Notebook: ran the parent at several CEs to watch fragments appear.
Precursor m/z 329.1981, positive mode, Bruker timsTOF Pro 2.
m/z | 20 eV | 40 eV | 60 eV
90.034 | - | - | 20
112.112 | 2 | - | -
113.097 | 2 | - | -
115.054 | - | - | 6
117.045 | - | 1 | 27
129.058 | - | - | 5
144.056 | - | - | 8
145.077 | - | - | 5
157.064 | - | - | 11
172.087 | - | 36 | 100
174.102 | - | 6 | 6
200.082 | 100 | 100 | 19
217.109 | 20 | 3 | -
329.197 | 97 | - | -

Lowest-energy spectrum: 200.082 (C11H10N3O+) on top. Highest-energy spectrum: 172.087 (C10H10N3+) on top.
How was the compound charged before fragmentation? [M+H]+
Assign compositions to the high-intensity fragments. 217.109 C11H13N4O+, 200.082 C11H10N3O+, 172.087 C10H10N3+, 157.064 C11H9O+, 90.034 C6H4N+
Identify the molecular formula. C18H24N4O2
Inferred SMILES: CCc1nc(-c2ccc(C(=O)NCC3(C)CCCCO3)cc2)n[nH]1
